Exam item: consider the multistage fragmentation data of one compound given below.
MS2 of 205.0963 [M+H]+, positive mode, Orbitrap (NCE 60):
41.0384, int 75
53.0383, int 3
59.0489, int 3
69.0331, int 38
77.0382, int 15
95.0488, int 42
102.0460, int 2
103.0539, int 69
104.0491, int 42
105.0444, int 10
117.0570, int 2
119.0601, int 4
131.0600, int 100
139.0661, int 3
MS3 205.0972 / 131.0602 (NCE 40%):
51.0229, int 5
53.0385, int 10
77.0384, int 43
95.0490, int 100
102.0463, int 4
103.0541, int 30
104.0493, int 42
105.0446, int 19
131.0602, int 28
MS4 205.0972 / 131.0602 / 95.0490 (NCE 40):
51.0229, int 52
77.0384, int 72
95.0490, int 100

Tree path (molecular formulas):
C11H13N2O2+, minus C3H6O2 gives C8H7N2+
Question: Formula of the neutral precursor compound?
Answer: C11H12N2O2
Question: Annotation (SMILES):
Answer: CC(Cn1ncc2ccccc21)C(=O)O
Question: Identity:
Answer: 3-(1H-indazol-1-yl)-2-methylpropanoic acid
